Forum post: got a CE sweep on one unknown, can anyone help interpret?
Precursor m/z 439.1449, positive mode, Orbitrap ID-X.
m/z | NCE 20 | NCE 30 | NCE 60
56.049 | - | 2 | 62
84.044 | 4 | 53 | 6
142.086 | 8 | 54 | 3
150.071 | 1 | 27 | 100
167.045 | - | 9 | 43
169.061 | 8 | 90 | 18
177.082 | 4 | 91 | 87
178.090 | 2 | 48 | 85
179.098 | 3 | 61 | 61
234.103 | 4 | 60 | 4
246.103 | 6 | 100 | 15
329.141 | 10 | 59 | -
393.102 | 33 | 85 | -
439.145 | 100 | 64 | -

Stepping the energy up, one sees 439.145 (C19H24FN4O5S+) lose its lead to 150.071 (C9H9FN+).
adduct: [M+H]+
fragments: 393.102 C17H18FN4O4S+; 329.141 C17H18FN4O2+; 234.103 C12H13FN3O+; 179.098 C10H12FN2+; 177.082 C10H10FN2+; 169.061 C7H9N2O3+; 167.045 C7H7N2O3+; 150.071 C9H9FN+
formula: C19H23FN4O5S
smiles: N1(C(=O)CN2C=C(C(=O)OCC)C(C)=NS2(=O)=O)CCN(c2ccc(F)cc2)CC1
